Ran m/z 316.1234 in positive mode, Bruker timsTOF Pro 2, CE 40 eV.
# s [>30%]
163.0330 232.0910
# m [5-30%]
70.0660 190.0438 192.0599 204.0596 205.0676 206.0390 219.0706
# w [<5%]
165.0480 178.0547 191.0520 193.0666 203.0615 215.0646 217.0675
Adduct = [M+H]+
Formula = C15H17N5OS
Smiles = Cc1noc(C2CCCN2c2ncnc3sc(C)c(C)c23)n1
